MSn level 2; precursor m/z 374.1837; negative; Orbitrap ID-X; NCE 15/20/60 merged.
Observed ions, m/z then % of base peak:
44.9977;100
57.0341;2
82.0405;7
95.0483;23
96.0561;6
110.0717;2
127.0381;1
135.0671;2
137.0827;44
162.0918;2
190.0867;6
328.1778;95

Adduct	[M+HCOO]-
Formula	C17H23N5O2
Neutral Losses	CH2O2 (formic acid from the adduct) to 328.1778
Smiles	Cc1nc2n(n1)CCN(C(=O)NCc1ccc(C(C)(C)O)cc1)C2
